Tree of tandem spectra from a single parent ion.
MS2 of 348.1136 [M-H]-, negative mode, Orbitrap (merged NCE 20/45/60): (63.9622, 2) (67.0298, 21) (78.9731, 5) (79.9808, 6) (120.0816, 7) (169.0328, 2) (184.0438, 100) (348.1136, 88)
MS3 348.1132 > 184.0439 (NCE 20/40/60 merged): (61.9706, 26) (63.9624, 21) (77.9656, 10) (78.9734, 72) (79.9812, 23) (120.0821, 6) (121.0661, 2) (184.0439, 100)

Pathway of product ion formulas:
C15H18N5O3S- -(C7H8N4O)-> C8H10NO2S-
Neutral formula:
C15H19N5O3S
Proposed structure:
Cc1ccc(S(=O)(=O)NCc2nnc3n2CCN(C)C3=O)c(C)c1
